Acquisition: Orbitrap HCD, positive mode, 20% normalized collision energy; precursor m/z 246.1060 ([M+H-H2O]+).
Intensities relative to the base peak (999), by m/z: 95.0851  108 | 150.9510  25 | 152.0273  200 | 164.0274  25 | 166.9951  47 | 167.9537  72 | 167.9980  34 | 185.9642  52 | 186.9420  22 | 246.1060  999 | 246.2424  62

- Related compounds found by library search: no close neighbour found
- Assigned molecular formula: C13H17N3OS
- Report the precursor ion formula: C13H16N3S+
- Formula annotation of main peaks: 152.0273 C6H6N3S+; 95.0851 C7H11+
- Deduced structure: s1ccc2c(NCC3(O)CCCCC3)ncnc12
